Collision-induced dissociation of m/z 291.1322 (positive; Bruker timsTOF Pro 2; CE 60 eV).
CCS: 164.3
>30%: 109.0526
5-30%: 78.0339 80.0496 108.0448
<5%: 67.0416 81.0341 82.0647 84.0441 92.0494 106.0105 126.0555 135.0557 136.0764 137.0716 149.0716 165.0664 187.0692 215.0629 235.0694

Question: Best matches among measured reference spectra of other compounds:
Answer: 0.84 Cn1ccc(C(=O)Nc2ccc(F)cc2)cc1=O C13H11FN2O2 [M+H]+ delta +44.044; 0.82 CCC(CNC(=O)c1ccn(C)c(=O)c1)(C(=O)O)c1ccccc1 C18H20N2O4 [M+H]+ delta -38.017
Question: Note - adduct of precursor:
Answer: [M+H]+
Question: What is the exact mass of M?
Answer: 290.1242
Question: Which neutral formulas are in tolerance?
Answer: C16H19FN2S (-1.3 ppm), C9H19N6O3P (-2.4 ppm), C13H17F3N2O2 (+2.5 ppm), C8H20F2N4O3S (+8.6 ppm); 26 CHNOPSFCl formulas within 10 ppm
Question: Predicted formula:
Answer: C13H17F3N2O2
Question: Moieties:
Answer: amide; pyridine; trifluoromethyl
Question: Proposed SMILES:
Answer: CC(C)CN(CC(F)(F)F)C(=O)c1ccn(C)c(=O)c1
